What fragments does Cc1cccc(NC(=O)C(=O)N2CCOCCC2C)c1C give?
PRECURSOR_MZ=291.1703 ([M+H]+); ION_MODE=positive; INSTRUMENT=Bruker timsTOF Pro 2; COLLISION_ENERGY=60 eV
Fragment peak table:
70.030 17 C3H4NO+
72.045 4 C3H6NO+
74.060 3 C3H8NO+
77.039 54 C6H5+
79.055 31 C6H7+
88.040 54 C3H6NO2+
91.055 6 C7H7+
103.055 57 C8H7+
105.071 100 C8H9+
106.065 9 C7H8N+
107.074 17 C7H9N+
117.058 3 C8H7N+
120.081 26 C8H10N+
122.099 7 C8H12N+
148.076 6 C9H10NO+
